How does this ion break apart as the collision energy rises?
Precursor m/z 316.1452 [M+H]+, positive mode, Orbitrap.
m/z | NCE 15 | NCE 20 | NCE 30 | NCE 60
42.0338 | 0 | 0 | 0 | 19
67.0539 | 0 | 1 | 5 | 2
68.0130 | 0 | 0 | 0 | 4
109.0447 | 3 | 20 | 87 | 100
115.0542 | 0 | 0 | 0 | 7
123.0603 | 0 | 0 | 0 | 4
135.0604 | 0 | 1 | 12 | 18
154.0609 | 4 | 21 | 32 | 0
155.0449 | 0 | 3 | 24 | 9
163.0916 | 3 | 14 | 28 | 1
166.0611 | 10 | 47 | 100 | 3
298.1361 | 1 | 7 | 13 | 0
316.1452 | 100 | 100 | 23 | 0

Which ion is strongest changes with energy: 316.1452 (C17H19FN3O2+) at the low end, 109.0447 (C7H6F+) at the high end.
Can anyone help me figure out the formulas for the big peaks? 298.1361 C17H17FN3O+; 166.0611 C7H8N3O2+; 163.0916 C11H12F+; 154.0609 C6H8N3O2+; 135.0604 C9H8F+; 109.0447 C7H6F+; 42.0338 C2H4N+. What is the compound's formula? C17H18FN3O2. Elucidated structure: COc1cc(C(=O)N2CCCC2Cc2ccc(F)cc2)ncn1.
